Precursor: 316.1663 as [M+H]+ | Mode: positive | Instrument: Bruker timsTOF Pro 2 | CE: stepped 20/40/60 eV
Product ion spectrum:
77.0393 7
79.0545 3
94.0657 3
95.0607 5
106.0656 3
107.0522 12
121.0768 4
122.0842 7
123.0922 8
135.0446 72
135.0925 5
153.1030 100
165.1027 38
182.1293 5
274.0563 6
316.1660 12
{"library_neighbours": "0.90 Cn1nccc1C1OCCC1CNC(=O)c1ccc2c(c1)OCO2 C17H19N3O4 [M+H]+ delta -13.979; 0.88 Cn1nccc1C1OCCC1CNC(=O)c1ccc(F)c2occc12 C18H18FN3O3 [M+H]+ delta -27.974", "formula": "C17H21N3O3", "precursor_ion": "C17H22N3O3+", "fragments": "165.1027 C9H13N2O+; 153.1030 C8H13N2O+; 135.0446 C8H7O2+; 123.0922 C7H11N2+; 122.0842 C7H10N2+", "diagnostic_ions": "77.0393 = phenyl", "smiles": "Cc1ccc(O)c(C(=O)NCC2CCOC2c2ccnn2C)c1"}
